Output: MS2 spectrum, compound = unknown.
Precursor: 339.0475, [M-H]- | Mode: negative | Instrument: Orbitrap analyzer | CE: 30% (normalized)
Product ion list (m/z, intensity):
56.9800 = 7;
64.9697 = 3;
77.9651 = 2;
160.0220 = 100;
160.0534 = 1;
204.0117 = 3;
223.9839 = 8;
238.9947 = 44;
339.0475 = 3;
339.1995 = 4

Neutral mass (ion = [M-H]-): 339.0475 + 1.0073 = 340.0548 Da.
Accurate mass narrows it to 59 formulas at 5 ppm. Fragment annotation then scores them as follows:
C14H16N2O4S2 -1.1 ppm, 100%
C8H15F3N2O7S -1.3 ppm, 100%
C13H14FN4O2PS -3.3 ppm, 100%
Tied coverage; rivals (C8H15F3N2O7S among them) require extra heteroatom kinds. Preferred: C14H16N2O4S2, -1.1 ppm, RDBE 8.
Formulas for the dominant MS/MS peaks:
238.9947 C9H7N2O2S2-, loss of C5H8O2
223.9839 C9H6NO2S2-, loss of C5H9NO2
160.0220 C9H6NS-, loss of C5H9NO4S
64.9697 HO2S-, loss of C14H14N2O2S
Substructures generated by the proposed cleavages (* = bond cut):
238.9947 *NS(=O)(=O)c1cnc(-c2ccccc2)s1
223.9839 *S(=O)(=O)c1cnc(-c2ccccc2)s1
160.0220 *c1cnc(-c2ccccc2)s1
Structure: CC(C)C(NS(=O)(=O)c1cnc(-c2ccccc2)s1)C(=O)O (C14H16N2O4S2).
